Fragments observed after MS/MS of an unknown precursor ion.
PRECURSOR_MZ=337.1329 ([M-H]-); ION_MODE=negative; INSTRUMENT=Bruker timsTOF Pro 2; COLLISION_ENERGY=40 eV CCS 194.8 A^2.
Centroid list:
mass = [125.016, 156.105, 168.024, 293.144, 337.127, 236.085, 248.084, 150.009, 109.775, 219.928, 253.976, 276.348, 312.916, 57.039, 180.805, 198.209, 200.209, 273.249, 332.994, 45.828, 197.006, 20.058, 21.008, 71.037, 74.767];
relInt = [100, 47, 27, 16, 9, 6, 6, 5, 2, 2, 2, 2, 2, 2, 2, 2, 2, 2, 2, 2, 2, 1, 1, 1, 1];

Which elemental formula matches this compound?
C17H23ClN2O3
Connectivity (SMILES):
CCN(CC(=O)O)C1CCN(C(=O)c2ccc(Cl)c(C)c2)CC1
